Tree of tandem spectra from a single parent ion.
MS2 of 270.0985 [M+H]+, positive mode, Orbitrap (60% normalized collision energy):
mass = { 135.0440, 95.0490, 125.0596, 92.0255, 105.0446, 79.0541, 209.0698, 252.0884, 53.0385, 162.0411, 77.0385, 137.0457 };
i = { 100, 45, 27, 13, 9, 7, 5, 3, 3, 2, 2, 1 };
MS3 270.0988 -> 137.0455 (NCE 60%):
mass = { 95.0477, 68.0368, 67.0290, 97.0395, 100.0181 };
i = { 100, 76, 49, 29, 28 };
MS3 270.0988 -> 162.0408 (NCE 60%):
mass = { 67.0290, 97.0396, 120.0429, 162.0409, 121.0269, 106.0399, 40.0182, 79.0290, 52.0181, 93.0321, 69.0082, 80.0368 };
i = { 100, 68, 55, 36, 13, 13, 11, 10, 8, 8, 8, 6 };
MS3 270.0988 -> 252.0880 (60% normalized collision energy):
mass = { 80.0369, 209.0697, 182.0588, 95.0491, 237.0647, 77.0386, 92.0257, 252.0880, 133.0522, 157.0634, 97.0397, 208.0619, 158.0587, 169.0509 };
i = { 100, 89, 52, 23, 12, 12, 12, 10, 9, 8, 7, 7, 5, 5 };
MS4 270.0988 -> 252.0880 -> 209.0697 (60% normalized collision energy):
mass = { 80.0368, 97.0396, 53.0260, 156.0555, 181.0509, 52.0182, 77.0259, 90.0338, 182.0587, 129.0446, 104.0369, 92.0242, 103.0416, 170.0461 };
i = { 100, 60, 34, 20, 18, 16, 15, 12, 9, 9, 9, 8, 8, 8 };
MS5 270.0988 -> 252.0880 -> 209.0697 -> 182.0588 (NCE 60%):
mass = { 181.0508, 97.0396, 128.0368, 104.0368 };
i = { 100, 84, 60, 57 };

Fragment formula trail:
C13H12N5O2+ -(C7H8O)-> C6H4N5O+
C13H12N5O2+ -(H2O)-> C13H10N5O+ -(C2H3O)-> C11H7N5+ -(CHN)-> C10H6N4+
Molecular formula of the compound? C13H11N5O2
In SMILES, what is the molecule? c1ccnc2nc(NC(=O)c3ccc(OC)cc3)nn12
Name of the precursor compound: 4-methoxy-N-{[1,2,4]triazolo[1,5-a]pyrimidin-2-yl}benzamide
